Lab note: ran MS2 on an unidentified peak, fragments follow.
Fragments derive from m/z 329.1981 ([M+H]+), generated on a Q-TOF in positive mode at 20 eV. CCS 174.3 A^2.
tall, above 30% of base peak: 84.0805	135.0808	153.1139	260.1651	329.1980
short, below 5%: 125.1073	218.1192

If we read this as [M+H]+, the neutral should be 329.1981 - 1.0073 = 328.1908 Da.
Formula: C18H24N4O2, +2.7 ppm, RDBE 9 (one of 29 candidates at 10 ppm).
Reading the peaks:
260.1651 C16H22NO2+, loss of C2H3N3
153.1139 C7H13N4+, loss of C11H12O2
135.0808 C9H11O+, loss of C9H14N4O
84.0805 C5H10N+, loss of C13H15N3O2; tetrahydropyridinium (piperidine type)
Here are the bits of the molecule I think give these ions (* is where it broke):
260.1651 *C1CCN(C(=O)CC(C)c2ccc(OC)cc2)CC1
153.1139 *N1CCC(n2ccnn2)CC1
135.0808 *C(C)c1ccc(OC)cc1
84.0805 *C1CCN(*)CC1
The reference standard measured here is 3-(4-methoxyphenyl)-1-[4-(1H-1,2,3-triazol-1-yl)piperidin-1-yl]butan-1-one, C18H24N4O2, COc1ccc(C(C)CC(=O)N2CCC(n3ccnn3)CC2)cc1.
